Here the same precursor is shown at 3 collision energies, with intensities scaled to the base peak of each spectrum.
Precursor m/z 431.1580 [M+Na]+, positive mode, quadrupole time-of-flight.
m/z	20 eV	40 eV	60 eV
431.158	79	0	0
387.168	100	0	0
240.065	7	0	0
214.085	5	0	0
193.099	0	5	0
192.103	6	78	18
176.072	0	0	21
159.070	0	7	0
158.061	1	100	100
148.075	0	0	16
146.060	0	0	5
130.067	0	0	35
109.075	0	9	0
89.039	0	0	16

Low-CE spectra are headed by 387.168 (C22H24N2NaO3+); high-CE spectra are headed by 158.061 (C10H8NO+).
State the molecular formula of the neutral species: C23H24N2O5. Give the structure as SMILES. N1(C(=O)c2cc3ccccc3n2C)CCc2cc(OC)c(OC)cc2C1CC(=O)O.
